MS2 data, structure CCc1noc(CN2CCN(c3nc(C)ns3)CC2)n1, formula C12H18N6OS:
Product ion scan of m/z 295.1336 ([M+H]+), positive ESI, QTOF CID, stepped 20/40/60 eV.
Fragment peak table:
197.0862 (100), 142.0438 (18), 82.0657 (11), 295.1343 (7), 101.0174 (6), 127.0329 (6), 168.0594 (5)
Collision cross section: 173.5
